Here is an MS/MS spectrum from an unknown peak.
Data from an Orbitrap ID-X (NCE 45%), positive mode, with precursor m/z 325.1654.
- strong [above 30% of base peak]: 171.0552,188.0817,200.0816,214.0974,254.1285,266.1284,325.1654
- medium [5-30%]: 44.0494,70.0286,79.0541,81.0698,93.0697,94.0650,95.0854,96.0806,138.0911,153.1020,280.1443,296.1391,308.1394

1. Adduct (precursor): [M+H]+
2. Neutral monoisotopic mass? 324.1586
3. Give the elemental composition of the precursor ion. C18H21N4O2+
4. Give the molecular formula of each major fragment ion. 266.1284 C16H16N3O+, 200.0816 C11H10N3O+, 188.0817 C10H10N3O+
5. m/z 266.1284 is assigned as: C16H16N3O+
6. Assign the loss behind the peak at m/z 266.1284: C2H5NO
7. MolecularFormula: C18H20N4O2
8. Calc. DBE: 11
9. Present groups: lactam; aniline nitrogen; benzene ring; piperidine; pyrimidine
10. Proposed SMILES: O=C1CC2(CCCN(c3nccc(Oc4ccccc4)n3)C2)CN1
